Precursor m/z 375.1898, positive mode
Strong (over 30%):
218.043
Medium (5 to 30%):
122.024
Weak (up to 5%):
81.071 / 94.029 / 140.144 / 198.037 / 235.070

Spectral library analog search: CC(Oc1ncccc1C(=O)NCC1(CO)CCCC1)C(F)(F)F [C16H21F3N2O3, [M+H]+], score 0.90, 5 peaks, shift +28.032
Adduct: [M+H]+
Assigned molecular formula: C18H25F3N2O3
Major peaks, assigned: 235.070 C9H10F3N2O2+; 218.043 C9H7F3NO2+; 122.024 C6H4NO2+
How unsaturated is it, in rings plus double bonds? 6
Best-matching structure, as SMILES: CC(Oc1ncccc1C(=O)NCC1(CCO)CCCCC1)C(F)(F)F
MS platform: Bruker timsTOF Pro 2
Collision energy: 40 eV
CCS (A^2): 179.8
